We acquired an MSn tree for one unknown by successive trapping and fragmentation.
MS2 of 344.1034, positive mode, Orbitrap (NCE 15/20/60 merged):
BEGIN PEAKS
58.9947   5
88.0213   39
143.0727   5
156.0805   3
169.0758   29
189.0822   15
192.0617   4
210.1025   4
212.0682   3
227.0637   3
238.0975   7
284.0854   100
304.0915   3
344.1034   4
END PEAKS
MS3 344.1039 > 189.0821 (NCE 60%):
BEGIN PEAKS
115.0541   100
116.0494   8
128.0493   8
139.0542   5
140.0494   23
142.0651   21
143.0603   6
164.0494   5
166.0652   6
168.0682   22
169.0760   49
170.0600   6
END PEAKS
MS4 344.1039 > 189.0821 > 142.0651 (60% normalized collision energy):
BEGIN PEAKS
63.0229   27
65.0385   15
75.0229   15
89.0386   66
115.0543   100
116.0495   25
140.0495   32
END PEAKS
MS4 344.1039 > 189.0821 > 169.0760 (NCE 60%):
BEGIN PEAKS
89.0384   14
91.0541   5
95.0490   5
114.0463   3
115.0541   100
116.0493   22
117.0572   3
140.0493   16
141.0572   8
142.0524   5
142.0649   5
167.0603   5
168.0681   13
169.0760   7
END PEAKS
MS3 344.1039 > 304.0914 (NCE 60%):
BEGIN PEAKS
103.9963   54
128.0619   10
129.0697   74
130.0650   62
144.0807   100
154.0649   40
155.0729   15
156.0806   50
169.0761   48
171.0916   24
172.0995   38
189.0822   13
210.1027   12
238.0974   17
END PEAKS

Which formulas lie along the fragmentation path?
C15H17F3N3OS+ -(C4H7F2NOS)-> C11H10FN2+ -(CH2FN)-> C10H8N+
C15H17F3N3OS+ -(C4H7F2NOS)-> C11H10FN2+ -(FH)-> C11H9N2+
C15H17F3N3OS+ -(F2H2)-> C15H15FN3OS+
adduct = [M+H]+
formula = C15H16F3N3OS
smiles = O=C(NCCc1c(C(F)(F)F)[nH]c2ccccc12)C1CSCN1
